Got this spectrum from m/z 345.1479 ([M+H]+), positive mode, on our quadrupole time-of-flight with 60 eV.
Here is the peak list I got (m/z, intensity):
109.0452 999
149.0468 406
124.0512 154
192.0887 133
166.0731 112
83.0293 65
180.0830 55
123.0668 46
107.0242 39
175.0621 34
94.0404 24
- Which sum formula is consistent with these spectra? C16H17FN6O2
- Structure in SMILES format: Cn1ncc2c(=O)[nH]c(NCCNC(=O)Cc3ccc(F)cc3)nc21
